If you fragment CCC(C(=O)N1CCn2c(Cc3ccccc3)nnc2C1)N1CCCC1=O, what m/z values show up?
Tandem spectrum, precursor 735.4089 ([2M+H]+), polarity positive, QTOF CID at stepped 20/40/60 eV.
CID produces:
126.0917:18 154.0877:3 215.1296:11 368.2084:100
